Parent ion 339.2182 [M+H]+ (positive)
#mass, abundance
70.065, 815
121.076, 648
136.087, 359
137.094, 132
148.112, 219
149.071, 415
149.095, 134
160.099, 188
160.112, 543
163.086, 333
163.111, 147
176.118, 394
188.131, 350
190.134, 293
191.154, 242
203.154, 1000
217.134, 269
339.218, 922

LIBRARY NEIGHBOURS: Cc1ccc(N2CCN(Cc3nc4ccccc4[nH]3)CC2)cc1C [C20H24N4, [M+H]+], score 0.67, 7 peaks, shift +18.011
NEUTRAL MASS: 338.2107
FORMULA: C20H26N4O
GROUPS: amide; aniline nitrogen; benzene ring; piperazine; imidazole
SMILES: Cc1cccc(N2CCN(C(=O)C3CCc4cncn4C3)CC2)c1C
INSTRUMENT: Orbitrap ID-X
COLLISION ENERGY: NCE 45%
